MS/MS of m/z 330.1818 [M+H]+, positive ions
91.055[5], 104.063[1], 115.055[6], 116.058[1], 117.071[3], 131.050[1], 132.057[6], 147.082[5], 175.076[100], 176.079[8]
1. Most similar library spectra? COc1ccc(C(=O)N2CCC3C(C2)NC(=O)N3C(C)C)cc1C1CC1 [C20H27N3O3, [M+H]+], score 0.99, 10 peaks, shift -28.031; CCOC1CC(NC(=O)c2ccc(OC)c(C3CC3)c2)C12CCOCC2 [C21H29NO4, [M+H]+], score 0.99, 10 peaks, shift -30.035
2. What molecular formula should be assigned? C18H23N3O3
3. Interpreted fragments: 175.076 C11H11O2+, 115.055 C9H7+, 91.055 C7H7+
4. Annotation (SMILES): COc1ccc(C(=O)N2CCC3C(C2)NC(=O)N3C)cc1C1CC1
5. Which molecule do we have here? (3aR,7aS)-5-(3-cyclopropyl-4-methoxybenzoyl)-1-methyl-octahydro-1H-imidazo[4,5-c]pyridin-2-one
6. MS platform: Bruker timsTOF Pro 2
7. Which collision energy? 40 eV
8. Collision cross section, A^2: 179.4
